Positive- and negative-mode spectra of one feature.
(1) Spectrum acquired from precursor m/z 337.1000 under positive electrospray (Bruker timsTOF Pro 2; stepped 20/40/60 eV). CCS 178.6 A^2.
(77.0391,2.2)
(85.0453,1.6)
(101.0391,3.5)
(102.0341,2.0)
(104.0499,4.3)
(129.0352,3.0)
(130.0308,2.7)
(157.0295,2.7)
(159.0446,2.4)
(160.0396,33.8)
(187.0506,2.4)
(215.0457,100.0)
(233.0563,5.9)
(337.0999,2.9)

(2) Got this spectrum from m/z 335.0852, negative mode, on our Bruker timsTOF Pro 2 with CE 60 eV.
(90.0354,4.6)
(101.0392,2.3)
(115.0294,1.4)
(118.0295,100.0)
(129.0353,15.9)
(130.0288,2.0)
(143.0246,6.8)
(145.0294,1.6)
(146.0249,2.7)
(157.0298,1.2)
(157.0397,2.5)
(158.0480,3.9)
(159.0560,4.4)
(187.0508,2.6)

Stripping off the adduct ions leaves 336.0927 from 337.1000 as [M+H]+; 336.0925 from 335.0852 as [M-H]-.
Molecular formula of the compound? C16H14F2N2O4. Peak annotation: from the [M-H]- precursor, 159.0560 C9H7N2O-; 143.0246 C8H3N2O-; 129.0353 C6H6FO2-. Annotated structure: O=C(OCC1CC(F)(F)C1)c1cc(-c2ccc3c(c2)OCO3)n[nH]1.
